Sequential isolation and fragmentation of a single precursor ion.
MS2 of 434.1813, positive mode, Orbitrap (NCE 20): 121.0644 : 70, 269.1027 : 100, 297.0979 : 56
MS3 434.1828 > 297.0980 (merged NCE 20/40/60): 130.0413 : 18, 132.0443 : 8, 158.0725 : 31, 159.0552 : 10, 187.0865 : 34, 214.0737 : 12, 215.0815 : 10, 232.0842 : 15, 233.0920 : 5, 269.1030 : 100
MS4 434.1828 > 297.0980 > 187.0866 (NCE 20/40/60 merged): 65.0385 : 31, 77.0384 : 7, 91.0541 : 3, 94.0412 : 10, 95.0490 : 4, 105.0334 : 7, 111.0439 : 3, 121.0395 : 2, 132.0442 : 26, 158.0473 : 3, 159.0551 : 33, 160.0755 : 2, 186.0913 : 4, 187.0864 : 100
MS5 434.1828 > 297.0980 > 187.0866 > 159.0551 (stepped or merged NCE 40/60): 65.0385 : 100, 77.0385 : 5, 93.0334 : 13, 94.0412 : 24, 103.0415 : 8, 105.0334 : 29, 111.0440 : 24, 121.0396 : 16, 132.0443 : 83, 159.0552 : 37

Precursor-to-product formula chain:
C23H24N5O4+ -(C8H11NO)-> C15H13N4O3+
Adduct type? [M+H]+. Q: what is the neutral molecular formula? C23H23N5O4. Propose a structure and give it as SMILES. CCOc1ccc(-c2cc3c(=O)n(CC(=O)NCc4cccc(OC)c4)ncn3n2)cc1.
